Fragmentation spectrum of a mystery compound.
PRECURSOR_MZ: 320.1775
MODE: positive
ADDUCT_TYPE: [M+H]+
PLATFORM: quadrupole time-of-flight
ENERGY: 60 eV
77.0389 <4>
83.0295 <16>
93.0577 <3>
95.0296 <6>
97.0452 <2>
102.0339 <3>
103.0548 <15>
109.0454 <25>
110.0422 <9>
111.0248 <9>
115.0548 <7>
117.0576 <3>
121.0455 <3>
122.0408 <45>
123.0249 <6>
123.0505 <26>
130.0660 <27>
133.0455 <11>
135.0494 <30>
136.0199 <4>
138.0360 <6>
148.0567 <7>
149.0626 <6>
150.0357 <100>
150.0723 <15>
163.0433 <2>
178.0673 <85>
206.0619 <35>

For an [M+H]+ ion, the uncharged species has mass 320.1775 - 1.0073 = 319.1702 Da.
At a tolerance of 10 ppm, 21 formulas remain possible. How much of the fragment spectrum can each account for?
C8H24F2N7O2P +1.6 ppm, 38%
C17H22FN3O2 +1.9 ppm, 84%
C12H25N5O3S +7.6 ppm, 40%
The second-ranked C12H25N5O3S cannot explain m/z 109.0454, whereas C17H22FN3O2 assigns it as C7H6F+.
Assigned: C17H22FN3O2; ppm error +1.9; rings + double bonds 8.
Assign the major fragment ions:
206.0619 C11H9FNO2+, loss of C6H14N2
178.0673 C10H9FNO+, loss of C7H14N2O
150.0357 C8H5FNO+, loss of C9H18N2O
135.0494 C8H6FN+, loss of C9H17N2O2
122.0408 C7H5FN+, loss of C10H18N2O2
Pieces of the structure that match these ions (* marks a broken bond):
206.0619 *C(=O)c1cc(N2CCCC2=O)ccc1F
178.0673 *c1cc(N2CCCC2=O)ccc1F
Answer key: 1-[3-(3,5-dimethylpiperazine-1-carbonyl)-4-fluorophenyl]pyrrolidin-2-one (C17H22FN3O2); SMILES CC1CN(C(=O)c2cc(N3CCCC3=O)ccc2F)CC(C)N1
